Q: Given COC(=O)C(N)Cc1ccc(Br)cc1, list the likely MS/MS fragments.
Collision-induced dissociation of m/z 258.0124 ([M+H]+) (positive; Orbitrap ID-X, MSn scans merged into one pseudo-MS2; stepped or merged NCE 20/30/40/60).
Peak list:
197.991 100
119.073 84
118.065 70
91.054 34
198.975 11
104.049 10
258.012 8
65.038 7
